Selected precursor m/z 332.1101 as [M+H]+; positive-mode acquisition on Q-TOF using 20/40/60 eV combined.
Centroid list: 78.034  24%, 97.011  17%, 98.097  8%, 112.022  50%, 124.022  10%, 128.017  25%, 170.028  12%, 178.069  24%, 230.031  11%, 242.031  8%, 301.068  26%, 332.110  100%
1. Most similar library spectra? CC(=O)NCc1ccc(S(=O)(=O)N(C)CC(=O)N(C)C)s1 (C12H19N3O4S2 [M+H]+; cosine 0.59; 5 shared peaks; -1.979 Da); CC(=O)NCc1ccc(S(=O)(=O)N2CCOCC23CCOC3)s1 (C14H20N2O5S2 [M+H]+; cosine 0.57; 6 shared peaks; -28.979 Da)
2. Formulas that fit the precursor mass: C13H21N3O3S2 (+1.2 ppm), C13H19ClFN5S (-1.7 ppm), C12H17F4NO5 (-4.4 ppm); 64 CHNOPSFCl formulas within 10 ppm
3. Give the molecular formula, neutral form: C13H21N3O3S2
4. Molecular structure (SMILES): CNCC1CCCN1S(=O)(=O)c1ccc(CNC(C)=O)s1
